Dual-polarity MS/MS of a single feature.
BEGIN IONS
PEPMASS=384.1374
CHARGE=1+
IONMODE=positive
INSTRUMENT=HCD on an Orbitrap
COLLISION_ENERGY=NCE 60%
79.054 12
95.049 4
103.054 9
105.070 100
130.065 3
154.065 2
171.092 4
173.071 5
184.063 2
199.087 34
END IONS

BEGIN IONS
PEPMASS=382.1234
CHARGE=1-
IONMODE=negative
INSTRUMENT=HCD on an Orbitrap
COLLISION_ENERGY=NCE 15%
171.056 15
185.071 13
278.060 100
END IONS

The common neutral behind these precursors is 383.1301 from 384.1374 as [M+H]+, 383.1307 from 382.1234 as [M-H]-.
Formula: C20H21N3O3S
Fragments: from the [M+H]+ precursor, 199.087 C12H11N2O+; 173.071 C10H9N2O+; 105.070 C8H9+; 103.054 C8H7+; 79.054 C6H7+
Smiles: c1cc(=O)n(CCNS(=O)(=O)CCc2ccccc2)nc1-c1ccccc1
